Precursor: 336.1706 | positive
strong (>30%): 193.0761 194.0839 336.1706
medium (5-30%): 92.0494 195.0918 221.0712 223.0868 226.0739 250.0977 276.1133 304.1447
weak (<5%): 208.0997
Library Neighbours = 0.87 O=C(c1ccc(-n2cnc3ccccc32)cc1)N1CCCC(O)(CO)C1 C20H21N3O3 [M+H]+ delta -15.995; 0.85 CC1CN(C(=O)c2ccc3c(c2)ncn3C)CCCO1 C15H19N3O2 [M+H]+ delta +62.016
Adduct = [M+H]+
Formula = C20H21N3O2
Fragments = 304.1447 C19H18N3O+, 276.1133 C17H14N3O+, 250.0977 C15H12N3O+, 221.0712 C14H9N2O+, 195.0918 C13H11N2+, 194.0839 C13H10N2+, 193.0761 C13H9N2+, 92.0494 C6H6N+
Smiles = COC1CCCN(C(=O)c2ccc(-n3cnc4ccccc43)cc2)C1
Instrument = Orbitrap ID-X
Collision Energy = NCE 20/60 merged
